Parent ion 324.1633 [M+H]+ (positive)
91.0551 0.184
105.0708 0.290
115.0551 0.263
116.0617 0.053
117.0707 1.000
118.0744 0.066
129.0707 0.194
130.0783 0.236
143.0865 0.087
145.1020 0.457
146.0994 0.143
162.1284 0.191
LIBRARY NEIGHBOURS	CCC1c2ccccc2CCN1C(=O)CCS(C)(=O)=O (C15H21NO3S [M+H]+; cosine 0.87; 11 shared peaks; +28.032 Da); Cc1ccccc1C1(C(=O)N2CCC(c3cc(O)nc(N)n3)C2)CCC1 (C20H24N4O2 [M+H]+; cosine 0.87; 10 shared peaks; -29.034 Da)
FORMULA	C17H25NO3S
FRAGMENTS	145.1020 C11H13+, 117.0707 C9H9+, 105.0708 C8H9+
SMILES	Cc1ccccc1C1(CNC(=O)C(C)S(=O)(=O)C(C)C)CC1
INSTRUMENT	Bruker timsTOF Pro 2
COLLISION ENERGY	40 eV
CCS	175.2
